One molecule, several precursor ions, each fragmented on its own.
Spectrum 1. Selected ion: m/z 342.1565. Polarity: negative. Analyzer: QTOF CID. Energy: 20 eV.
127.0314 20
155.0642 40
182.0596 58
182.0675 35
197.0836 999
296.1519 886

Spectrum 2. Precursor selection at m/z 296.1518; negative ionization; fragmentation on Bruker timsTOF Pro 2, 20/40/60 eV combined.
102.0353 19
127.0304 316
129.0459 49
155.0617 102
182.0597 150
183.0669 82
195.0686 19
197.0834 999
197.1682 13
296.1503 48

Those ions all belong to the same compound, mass 297.1583 from 342.1565 as [M+HCOO]-; 297.1591 from 296.1518 as [M-H]-.
FORMULA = C16H19N5O
FRAGMENTS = from the [M+HCOO]- precursor, 296.1519 C16H18N5O-; 197.0836 C11H9N4-
SMILES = Cc1nnc(-c2cccc(C#N)c2)n1CC(=O)NCC(C)C
NAME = 2-[3-(3-cyanophenyl)-5-methyl-4H-1,2,4-triazol-4-yl]-N-(2-methylpropyl)acetamide
